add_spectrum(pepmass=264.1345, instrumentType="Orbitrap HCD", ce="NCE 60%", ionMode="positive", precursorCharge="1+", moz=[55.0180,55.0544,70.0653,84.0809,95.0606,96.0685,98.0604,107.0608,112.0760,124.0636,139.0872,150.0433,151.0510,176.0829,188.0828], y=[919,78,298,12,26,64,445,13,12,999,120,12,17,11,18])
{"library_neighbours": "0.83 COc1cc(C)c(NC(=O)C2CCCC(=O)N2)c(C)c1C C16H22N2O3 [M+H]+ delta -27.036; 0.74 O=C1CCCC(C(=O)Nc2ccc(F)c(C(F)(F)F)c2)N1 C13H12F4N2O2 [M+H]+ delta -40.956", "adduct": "[M+H]+", "formula": "C13H17N3O3", "fragments": "139.0872 C7H11N2O+, 124.0636 C6H8N2O+, 98.0604 C5H8NO+, 96.0685 C5H8N2+, 70.0653 C4H8N+, 55.0544 C4H7+, 55.0180 C3H3O+", "smiles": "COc1ncc(C)cc1NC(=O)C1CCCC(=O)N1"}
